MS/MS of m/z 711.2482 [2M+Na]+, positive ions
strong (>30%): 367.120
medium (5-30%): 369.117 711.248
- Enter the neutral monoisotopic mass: 344.1292
- What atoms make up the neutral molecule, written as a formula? C19H21ClN2O2
- MS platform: Bruker timsTOF Pro 2
- Which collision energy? 20 eV
- Collision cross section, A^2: 267.1
